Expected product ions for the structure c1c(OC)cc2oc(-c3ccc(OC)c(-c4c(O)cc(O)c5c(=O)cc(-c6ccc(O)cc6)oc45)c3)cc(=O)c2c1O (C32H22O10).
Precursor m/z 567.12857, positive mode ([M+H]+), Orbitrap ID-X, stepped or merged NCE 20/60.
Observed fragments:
strong (>30%): 121.02818
medium (5-30%): 167.03394 431.07859 [C24H15O8+] 567.12862 [C32H23O10+]
weak (<5%): 65.03830 [C5H5+] 111.04383 145.02840 [C9H5O2+] 281.08191 [C17H13O4+] 283.06110 [C16H11O5+] 311.09279 417.06281 535.10485 [C31H19O9+]
